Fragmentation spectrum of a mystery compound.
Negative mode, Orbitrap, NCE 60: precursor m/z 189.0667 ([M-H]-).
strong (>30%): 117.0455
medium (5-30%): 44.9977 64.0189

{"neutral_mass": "190.0742", "fragments": "117.0455 C7H5N2-; 44.9977 CHO2-", "formula": "C10H10N2O2", "rdbe": "7", "groups": "carboxylic acid, benzene ring, imidazole", "smiles": "CC(C(=O)O)n1cnc2ccccc21"}
